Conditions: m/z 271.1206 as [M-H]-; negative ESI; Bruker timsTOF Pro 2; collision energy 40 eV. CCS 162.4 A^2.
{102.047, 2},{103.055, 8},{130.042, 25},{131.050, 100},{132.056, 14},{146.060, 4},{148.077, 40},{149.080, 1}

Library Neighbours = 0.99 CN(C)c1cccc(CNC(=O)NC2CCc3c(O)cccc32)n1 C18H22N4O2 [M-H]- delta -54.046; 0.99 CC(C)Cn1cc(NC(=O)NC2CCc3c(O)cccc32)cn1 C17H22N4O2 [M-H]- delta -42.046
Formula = C14H16N4O2
Precursor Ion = C14H15N4O2-
Rdbe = 9
Smiles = Cn1cc(NC(=O)NC2CCc3c(O)cccc32)cn1
